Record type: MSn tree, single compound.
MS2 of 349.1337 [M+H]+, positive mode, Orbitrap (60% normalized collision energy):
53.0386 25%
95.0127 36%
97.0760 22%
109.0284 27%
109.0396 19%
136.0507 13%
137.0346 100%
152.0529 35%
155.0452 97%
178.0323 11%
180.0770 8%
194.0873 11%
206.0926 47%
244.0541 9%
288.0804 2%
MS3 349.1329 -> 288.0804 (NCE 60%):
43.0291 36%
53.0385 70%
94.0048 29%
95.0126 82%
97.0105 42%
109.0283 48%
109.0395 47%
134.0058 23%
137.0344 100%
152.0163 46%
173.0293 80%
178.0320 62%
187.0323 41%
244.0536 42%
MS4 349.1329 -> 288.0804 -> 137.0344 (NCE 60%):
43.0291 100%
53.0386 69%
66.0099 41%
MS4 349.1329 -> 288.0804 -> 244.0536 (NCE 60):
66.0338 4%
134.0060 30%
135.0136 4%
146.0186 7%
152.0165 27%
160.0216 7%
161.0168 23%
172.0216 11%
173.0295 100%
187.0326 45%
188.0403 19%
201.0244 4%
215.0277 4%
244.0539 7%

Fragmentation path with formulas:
C16H21N4O3S+ -(C2H7NO)-> C14H14N3O2S+ -(C8H9NS)-> C6H5N2O2+
State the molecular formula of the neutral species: C16H20N4O3S
2D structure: Cn1nc(C(=O)N2CCN(CC(O)c3cccs3)CC2)ccc1=O
